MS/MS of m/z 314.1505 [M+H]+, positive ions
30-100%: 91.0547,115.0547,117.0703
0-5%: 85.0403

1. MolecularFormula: C17H19N3O3
2. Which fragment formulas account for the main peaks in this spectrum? 117.0703 C9H9+; 115.0547 C9H7+; 91.0547 C7H7+; 85.0403 C3H5N2O+
3. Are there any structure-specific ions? 91.0547 = benzyl/tropylium
4. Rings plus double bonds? 10
5. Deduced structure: O=C(NC1COCC1Oc1cn[nH]c1)C1Cc2ccccc2C1
6. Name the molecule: N-[(3S,4S)-4-(1H-pyrazol-4-yloxy)oxolan-3-yl]-2,3-dihydro-1H-indene-2-carboxamide
7. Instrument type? Bruker timsTOF Pro 2
8. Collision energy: 60 eV
9. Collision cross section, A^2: 169.5
